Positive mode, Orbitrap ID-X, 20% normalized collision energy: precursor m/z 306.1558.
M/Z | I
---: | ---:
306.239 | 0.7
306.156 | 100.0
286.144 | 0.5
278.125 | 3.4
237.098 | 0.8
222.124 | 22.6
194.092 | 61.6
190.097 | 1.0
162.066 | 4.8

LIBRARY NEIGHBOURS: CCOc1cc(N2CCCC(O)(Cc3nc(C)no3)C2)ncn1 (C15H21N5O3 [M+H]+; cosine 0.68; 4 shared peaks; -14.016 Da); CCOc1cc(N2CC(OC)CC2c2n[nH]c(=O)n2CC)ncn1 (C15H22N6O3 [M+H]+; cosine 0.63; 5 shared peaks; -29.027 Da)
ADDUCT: [M+H]+
CANDIDATE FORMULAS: C14H19N5O3 (-0.9 ppm), C10H23F3N3O2P (+1.7 ppm), C9H22F3N5OS (-3.9 ppm), C11H20FN5O4 (-4.6 ppm); 11 CHNOPSFCl formulas within 5 ppm
FORMULA: C14H19N5O3
FRAGMENTS: 222.124 C11H16N3O2+; 194.092 C9H12N3O2+; 162.066 C8H8N3O+
SMILES: CCOc1cc(N2CC(OC)CC2c2nnc(C)o2)ncn1
